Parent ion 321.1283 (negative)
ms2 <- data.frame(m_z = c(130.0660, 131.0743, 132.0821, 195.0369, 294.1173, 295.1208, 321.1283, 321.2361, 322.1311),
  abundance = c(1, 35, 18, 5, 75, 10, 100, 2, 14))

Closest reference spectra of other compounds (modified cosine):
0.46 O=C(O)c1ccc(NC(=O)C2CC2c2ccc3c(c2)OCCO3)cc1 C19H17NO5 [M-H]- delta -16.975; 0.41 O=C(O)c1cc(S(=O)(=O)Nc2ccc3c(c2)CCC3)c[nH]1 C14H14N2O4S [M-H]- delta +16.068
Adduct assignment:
[M-H]-
Formulas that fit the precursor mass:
C16H22N2O3S (+1.4 ppm), C14H24FO5P (+3.2 ppm), C9H16F6N6 (+4.7 ppm), C8H21ClF2N6O3 (+7.5 ppm), C14H21F3N2OS (+9.0 ppm); 45 CHNOPSFCl formulas within 10 ppm
What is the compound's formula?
C16H22N2O3S
Best-matching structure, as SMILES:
CC(C)(C#N)c1ccc(NS(=O)(=O)CC2CCCCO2)cc1
Proposed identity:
N-[4-(1-cyano-1-methylethyl)phenyl]-1-(oxan-2-yl)methanesulfonamide
MS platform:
Bruker timsTOF Pro 2
CE:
20/40/60 eV combined
CCS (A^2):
183.1
